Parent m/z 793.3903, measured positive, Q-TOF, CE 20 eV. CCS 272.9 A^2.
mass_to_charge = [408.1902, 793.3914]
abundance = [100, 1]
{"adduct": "[2M+Na]+", "formula": "C21H27N3O4", "fragments": "408.1902 C21H27N3NaO4+"}
